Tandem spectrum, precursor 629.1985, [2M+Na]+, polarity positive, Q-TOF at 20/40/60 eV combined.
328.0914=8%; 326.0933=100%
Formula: C15H17N3O2S
Precursor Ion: C30H34N6NaO4S2+
Fragments: 326.0933 C15H17N3NaO2S+
